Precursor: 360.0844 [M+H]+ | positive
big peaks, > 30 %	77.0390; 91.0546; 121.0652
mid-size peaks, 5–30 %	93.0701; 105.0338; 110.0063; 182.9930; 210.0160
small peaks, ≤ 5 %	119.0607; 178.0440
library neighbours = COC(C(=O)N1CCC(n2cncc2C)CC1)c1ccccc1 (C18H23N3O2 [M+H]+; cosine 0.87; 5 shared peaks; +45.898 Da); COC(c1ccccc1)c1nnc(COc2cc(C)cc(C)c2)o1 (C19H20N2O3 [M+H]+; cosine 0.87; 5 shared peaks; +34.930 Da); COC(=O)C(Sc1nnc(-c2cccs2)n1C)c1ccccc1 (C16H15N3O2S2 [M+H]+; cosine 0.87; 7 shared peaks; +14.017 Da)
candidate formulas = C12H18ClF3N3O2P (-1.7 ppm), C17H17N3O2S2 (+2.5 ppm), C7H15F5N5O4P (-2.9 ppm), C16H14ClN5O3 (-3.9 ppm); 118 CHNOPSFCl formulas within 10 ppm
formula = C17H17N3O2S2
fragments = 121.0652 C8H9O+; 91.0546 C7H7+; 77.0390 C6H5+
smiles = CCn1c(SC(C(=O)OC)c2ccccc2)nnc1-c1cccs1
instrument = Bruker timsTOF Pro 2
collision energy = 60 eV
ccs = 175.9
